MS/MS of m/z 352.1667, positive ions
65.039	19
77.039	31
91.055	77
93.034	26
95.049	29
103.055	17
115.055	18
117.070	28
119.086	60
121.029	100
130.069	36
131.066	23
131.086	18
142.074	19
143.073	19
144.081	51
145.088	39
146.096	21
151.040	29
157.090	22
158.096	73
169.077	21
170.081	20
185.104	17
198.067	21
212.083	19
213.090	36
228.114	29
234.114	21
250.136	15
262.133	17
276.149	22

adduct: [M+H]+
formula: C20H21N3O3
precursor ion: C20H22N3O3+
smiles: Cc1cc(C)c(-c2cc(NC(=O)c3occ4c3CCOC4)[nH]n2)cc1C
instrument: Bruker timsTOF Pro 2
collision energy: 60 eV
ccs: 194.9
